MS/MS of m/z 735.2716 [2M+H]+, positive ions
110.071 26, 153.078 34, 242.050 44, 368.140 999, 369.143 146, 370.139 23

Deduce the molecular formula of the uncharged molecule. C15H21N5O4S. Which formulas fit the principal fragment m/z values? 153.078 C6H9N4O+. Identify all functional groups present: amide; sulfonamide; pyrrolidine; furan. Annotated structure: c1(CNC(=O)c2cc(S(=O)(=O)N3CCCC3)c(C)o2)nncn1CC. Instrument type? Bruker timsTOF Pro 2. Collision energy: 20/40/60 eV combined. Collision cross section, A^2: 256.8.
